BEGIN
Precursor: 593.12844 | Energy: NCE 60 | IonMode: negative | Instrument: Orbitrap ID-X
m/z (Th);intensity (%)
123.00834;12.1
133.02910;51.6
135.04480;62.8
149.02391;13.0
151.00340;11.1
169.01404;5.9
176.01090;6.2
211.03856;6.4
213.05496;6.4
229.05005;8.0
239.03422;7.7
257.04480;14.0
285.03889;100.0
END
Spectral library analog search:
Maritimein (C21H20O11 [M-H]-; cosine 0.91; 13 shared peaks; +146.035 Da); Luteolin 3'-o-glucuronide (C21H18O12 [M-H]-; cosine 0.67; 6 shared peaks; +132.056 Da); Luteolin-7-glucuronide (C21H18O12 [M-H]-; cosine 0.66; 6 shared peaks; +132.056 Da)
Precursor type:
[M-H]-
Neutral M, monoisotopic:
594.1373
Formulas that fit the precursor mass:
C16H33Cl2FN4O14 (+0.5 ppm), C30H26O13 (-2.7 ppm), C23H32ClN2O12P (-4.1 ppm); 477 CHNOPSFCl formulas within 5 ppm
Based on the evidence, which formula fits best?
C30H26O13
Predicted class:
Flavonoids / Flavonoid glycosides
Assigned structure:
O=C(C=Cc1ccc(O)cc1)OCC1OC(Oc2ccc3c(=O)cc(-c4ccc(O)c(O)c4)oc3c2O)C(O)C(O)C1O
